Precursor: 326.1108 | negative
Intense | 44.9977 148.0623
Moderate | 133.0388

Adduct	[M+HCOO]-
Candidate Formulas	C11H15N5O4 (+0.7 ppm), C11H21ClFN3S (-1.0 ppm), C11H23NO3S2 (+2.4 ppm), C8H16FN5O5 (-3.4 ppm), C12H11N9 (-4.1 ppm); 8 CHNOPSFCl formulas within 5 ppm
Formula	C11H15N5O4
Fragments	148.0623 C6H6N5-; 133.0388 C5H3N5-
Class	Purine nucleosides
Smiles	CNc1ncnc2c1ncn2C1OC(CO)C(O)C1O
Name	N6-Methyladenosine
Instrument	Orbitrap ID-X
Collision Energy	NCE 60
